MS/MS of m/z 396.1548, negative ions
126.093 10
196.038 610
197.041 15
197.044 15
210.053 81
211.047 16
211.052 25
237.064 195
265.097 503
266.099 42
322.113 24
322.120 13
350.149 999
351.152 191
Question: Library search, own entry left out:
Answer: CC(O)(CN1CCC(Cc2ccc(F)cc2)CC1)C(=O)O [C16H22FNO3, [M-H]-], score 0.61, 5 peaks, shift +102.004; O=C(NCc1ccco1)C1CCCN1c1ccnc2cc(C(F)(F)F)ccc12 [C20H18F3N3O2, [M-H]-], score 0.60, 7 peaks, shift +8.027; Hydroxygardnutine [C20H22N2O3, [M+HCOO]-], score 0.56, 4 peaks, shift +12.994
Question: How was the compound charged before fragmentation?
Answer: [M+HCOO]-
Question: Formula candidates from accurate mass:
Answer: C14H22N7O2P (-1.9 ppm), C18H20F3N3O (+2.1 ppm), C17H28Cl2FNO (+9.7 ppm); 51 CHNOPSFCl formulas within 10 ppm
Question: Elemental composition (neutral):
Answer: C18H20F3N3O
Question: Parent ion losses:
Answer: CH2O2 (formic acid from the adduct) to 350.149
Question: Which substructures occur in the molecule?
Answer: amide, benzene ring, pyridine, pyrrolidine, trifluoromethyl
Question: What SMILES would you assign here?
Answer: CCCNC(=O)C1CCCN1c1cc(C(F)(F)F)nc2ccccc12
Question: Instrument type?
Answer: Bruker timsTOF Pro 2
Question: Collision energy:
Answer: 20/40/60 eV combined
Question: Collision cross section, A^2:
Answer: 188.3
